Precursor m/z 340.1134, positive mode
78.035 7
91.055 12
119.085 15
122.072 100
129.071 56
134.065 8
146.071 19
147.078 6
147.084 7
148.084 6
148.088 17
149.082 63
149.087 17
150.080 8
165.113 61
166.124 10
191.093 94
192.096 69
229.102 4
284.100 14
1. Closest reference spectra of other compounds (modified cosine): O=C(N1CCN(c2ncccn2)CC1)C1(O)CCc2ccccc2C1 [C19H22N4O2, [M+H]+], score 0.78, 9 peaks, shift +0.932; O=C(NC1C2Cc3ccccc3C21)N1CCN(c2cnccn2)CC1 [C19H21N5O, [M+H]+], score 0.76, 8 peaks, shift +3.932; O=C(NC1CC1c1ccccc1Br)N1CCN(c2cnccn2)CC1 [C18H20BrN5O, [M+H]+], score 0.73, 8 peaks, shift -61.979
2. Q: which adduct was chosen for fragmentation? [M+Na]+
3. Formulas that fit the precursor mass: C15H18F3NO3 (+0.9 ppm), C18H20FNOS (-2.5 ppm), C10H19ClF3N5O (+3.6 ppm), C12H19N3O7 (+5.9 ppm); 46 CHNOPSFCl formulas within 10 ppm
4. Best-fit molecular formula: C15H18F3NO3
5. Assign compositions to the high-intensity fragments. 191.093 C11H13NO2+, 122.072 C8H10O+, 119.085 C9H11+
6. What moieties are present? amide; alcohol; benzene ring; pyrrolidine; trifluoromethyl
7. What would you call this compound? 2-(2,6-dimethylphenoxy)-1-[3-hydroxy-3-(trifluoromethyl)pyrrolidin-1-yl]ethan-1-one
8. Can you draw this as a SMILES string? Cc1cccc(C)c1OCC(=O)N1CCC(O)(C(F)(F)F)C1
9. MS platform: Bruker timsTOF Pro 2
10. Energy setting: 40 eV
11. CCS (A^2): 183.1
